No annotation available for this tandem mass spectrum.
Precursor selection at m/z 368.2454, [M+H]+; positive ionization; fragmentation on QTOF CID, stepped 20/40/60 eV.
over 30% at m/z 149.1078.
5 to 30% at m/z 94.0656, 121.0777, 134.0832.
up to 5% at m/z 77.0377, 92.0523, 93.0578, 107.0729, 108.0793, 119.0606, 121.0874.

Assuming [M+H]+, what neutral mass results? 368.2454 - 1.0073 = 367.2381 Da.
My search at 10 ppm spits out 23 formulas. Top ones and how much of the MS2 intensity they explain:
C18H30FN5O2 -0.6 ppm, 98%
C21H29N5O +2.5 ppm, 97%
C18H33N5OS -6.7 ppm, 98%
Parsimony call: C21H29N5O (+2.5 ppm, RDBE 10) beats C18H30FN5O2, which covers the fragments equally but needs more heteroatom kinds.
Identify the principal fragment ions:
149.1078 C9H13N2+, loss of C12H17N3O
134.0832 C8H10N2+, loss of C13H20N3O
121.0777 C7H9N2+, loss of C14H21N3O
94.0656 C6H8N+, loss of C15H22N4O
93.0578 C6H7N+, loss of C15H23N4O
Our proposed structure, CCN(C)c1ccc(CN2CCC(C(=O)Nc3ccc(C)cn3)CC2)cn1, matches the formula C21H29N5O.
